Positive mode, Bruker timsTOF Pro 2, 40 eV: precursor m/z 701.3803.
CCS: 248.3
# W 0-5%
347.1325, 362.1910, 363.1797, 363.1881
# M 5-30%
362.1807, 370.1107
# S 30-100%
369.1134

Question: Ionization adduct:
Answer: [2M+Na]+
Question: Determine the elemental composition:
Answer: C20H25N3O2
Question: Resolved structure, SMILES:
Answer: CC(c1cccnc1)N(C)C(=O)NCc1ccccc1OCC1CC1
